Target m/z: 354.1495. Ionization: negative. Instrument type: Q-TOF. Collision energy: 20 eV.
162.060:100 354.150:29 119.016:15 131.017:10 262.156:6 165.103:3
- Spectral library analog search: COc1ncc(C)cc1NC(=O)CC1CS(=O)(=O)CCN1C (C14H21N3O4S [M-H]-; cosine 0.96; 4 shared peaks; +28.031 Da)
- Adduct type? [M-H]-
- Molecular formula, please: C16H25N3O4S
- Structure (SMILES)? Cc1cnc(OC(C)C)c(NC(=O)CC2CS(=O)(=O)CCN2C)c1
